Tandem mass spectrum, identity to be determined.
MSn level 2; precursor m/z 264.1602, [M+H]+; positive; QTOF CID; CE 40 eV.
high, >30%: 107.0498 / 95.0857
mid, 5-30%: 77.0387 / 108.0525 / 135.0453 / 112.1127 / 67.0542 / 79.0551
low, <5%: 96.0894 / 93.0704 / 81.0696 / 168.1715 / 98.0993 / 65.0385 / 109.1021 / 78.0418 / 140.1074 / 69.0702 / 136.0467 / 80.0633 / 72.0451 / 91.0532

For [M+H]+ the neutral molecule weighs 264.1602 - 1.0073 = 263.1529.
10 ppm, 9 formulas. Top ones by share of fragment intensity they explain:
C15H21NO3 +3.0 ppm, 90%
C13H18FN5 -6.5 ppm, 86%
C9H22N5O2P +6.9 ppm, 44%
The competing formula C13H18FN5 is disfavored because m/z 135.0453, explained by C15H21NO3 as C8H7O2+, is not a subformula ion of it.
Fragment-based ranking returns C15H21NO3; error = +3.0 ppm, RDBE = 6.
Observed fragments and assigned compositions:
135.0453 C8H7O2+, loss of C7H15NO
112.1127 C7H14N+, loss of C8H8O3
107.0498 C7H7O+, loss of C8H15NO2
95.0857 C7H11+, loss of C8H11NO3
77.0387 C6H5+, loss of C9H17NO3; phenyl
Result: N-[(2-hydroxycyclohexyl)methyl]-2-(2-hydroxyphenyl)acetamide | C15H21NO3 | O=C(Cc1ccccc1O)NCC1CCCCC1O
